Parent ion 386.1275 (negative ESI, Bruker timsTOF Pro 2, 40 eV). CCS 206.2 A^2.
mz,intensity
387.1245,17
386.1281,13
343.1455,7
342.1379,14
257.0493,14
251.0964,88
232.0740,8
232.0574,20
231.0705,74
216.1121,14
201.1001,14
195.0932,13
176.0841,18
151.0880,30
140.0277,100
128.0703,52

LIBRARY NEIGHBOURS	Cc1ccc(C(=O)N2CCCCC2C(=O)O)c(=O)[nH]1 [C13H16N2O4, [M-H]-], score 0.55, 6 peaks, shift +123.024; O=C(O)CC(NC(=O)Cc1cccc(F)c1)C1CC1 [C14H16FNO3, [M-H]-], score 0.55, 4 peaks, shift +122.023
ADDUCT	[M-H]-
FORMULA	C20H22ClN3O3
FRAGMENTS	257.0493 C14H10ClN2O-, 231.0705 C13H12ClN2-, 128.0703 C6H10NO2-
SMILES	Cc1ccc(-n2ncc(C(=O)N3CCC(C(=O)O)CC3)c2C2CC2)cc1Cl
